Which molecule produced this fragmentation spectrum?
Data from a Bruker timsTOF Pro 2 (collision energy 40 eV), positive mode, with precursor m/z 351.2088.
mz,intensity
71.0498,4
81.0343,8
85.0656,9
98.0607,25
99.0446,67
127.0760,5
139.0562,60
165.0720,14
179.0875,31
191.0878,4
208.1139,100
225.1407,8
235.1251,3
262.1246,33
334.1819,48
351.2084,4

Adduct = [M+H]+
Neutral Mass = 350.2006
Formula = C19H27FN2O3
Rdbe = 7
Groups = amide, methoxy, secondary amine, benzene ring, piperidine, aryl fluoride
Smiles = CCOC1CC(C(=O)NC2CNCCC2c2ccc(OC)c(F)c2)C1
